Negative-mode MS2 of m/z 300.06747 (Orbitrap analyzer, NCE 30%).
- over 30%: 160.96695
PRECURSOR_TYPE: [M-H]-
Formulas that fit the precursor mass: C13H17Cl2N3O (-0.4 ppm), C9H20NO6PS (-0.5 ppm), C7H14F2N5O4P (-1.3 ppm), C9H9F2N7O3 (+4.2 ppm); 28 CHNOPSFCl formulas within 5 ppm
Elemental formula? C13H17Cl2N3O
Report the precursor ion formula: C13H16Cl2N3O-
Annotated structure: O=C(Nc1cc(Cl)nc(Cl)c1)NC1CCCCCC1
